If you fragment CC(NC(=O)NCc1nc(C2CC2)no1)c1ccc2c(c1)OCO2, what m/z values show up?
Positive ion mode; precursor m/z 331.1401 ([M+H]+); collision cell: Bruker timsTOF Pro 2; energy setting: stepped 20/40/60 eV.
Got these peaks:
91.055[33] C7H7+ / 119.050[23] C8H7O+ / 140.083[4] C6H10N3O+ / 149.060[100] C9H9O2+
CCS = 240.1
